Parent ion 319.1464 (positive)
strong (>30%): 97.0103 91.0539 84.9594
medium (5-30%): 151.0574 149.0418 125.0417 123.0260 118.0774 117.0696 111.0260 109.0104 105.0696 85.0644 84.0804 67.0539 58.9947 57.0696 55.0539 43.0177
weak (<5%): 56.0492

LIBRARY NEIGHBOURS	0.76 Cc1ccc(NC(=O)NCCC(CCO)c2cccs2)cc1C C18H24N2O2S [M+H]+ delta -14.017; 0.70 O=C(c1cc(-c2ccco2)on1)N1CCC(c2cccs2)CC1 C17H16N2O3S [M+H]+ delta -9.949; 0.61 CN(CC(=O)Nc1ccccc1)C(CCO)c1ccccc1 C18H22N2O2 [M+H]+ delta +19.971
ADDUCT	[M+H]+
CANDIDATE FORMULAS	C8H21F2N6O3P (+3.3 ppm), C17H22N2O2S (-3.4 ppm), C15H16F2N6 (-4.2 ppm), C9H24ClFN6OS (-4.3 ppm), C17H19F5 (-4.9 ppm); 22 CHNOPSFCl formulas within 5 ppm
FORMULA	C17H22N2O2S
FRAGMENTS	151.0574 C9H11S+, 123.0260 C7H7S+, 111.0260 C6H7S+, 97.0103 C5H5S+, 91.0539 C7H7+, 84.0804 C5H10N+, 67.0539 C5H7+, 57.0696 C4H9+
SMILES	O=C(NCCC(CCO)c1cccs1)NCc1ccccc1
INSTRUMENT	Orbitrap ID-X
COLLISION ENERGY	NCE 60
